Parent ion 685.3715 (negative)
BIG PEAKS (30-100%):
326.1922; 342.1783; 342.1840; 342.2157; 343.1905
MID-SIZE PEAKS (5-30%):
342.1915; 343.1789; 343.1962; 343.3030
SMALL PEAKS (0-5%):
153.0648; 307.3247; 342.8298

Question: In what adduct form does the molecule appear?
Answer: [2M-H]-
Question: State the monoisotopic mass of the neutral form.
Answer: 343.1896
Question: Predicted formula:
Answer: C19H25N3O3
Question: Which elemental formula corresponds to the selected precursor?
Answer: C38H49N6O6-
Question: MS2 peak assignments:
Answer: 342.1840 C19H24N3O3-
Question: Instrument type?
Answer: Bruker timsTOF Pro 2
Question: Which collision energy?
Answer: 40 eV
Question: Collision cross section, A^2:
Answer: 273.1
